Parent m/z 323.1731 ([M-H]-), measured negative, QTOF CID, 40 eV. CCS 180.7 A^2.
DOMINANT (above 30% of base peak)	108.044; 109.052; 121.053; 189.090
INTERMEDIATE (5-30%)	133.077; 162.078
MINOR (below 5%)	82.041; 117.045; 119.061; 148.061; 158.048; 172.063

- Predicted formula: C16H20N8
- Resolved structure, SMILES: c1(-n2nc(C)cc2N)cc(N2CCCCC2c2ncc[nH]2)ncn1
